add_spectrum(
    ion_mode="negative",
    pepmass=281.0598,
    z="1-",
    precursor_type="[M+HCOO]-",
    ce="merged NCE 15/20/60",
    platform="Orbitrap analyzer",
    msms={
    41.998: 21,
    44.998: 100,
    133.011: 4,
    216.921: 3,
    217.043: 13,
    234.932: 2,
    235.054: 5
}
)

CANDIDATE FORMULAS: C11H12N2O2S (-1.5 ppm), C5H11F3N2O5 (-1.7 ppm), C9H6F2N6 (-2.6 ppm), C8H10F2N2O4 (+3.1 ppm), C6H12F4N2OS (+4.0 ppm); 10 CHNOPSFCl formulas within 5 ppm
FORMULA: C11H12N2O2S
FRAGMENTS: 217.043 C11H9N2OS-, 44.998 CHO2-, 41.998 CNO-
DIAGNOSTIC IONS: 41.998 = cyanate
CLASS: Benzothiophenes / 1-benzothiophenes
GROUPS: urea; benzene ring; thiophene
SMILES: CC(c1cc2ccccc2s1)N(O)C(N)=O
NAME: Zileuton
